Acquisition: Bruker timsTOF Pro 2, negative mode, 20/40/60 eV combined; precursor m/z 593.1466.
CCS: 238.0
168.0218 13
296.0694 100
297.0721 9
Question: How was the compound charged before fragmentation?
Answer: [2M-H]-
Question: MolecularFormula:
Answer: C14H16ClNO4
Question: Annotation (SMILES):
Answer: Cc1ccc(C(=O)N2CCC(O)(C(=O)O)CC2)cc1Cl
